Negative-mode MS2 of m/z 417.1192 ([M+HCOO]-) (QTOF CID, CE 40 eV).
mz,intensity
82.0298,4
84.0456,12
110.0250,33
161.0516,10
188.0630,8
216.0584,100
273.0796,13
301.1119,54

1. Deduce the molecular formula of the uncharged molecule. C16H16F4N4O2
2. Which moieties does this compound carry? alcohol; urea; benzene ring; pyrrolidine; imidazole; trifluoromethyl; aryl fluoride
3. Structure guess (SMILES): O=C(NCc1ccc(-n2ccnc2)c(F)c1)N1CCC(O)(C(F)(F)F)C1
